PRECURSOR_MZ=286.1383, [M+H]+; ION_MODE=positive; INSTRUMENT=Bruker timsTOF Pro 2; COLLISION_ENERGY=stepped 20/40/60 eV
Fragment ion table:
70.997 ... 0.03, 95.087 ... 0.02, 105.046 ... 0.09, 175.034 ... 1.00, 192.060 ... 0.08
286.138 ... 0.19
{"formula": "C16H19N3S", "smiles": "c1ccc(-c2nc(CNC3CC4(CCC4)C3)cs2)nc1"}
